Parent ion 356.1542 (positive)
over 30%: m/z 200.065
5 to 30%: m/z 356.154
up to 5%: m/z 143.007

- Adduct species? [M+H]+
- Neutral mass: 355.1463
- Formula: C17H23ClFN3O2
- Structural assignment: CC(C(=O)N1CCCC(C(N)=O)C1)N(C)Cc1cc(Cl)ccc1F
- What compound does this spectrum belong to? 1-(2-{[(5-chloro-2-fluorophenyl)methyl](methyl)amino}propanoyl)piperidine-3-carboxamide
- Which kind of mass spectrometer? Bruker timsTOF Pro 2
- Energy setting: 20 eV
- Collision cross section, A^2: 177.6
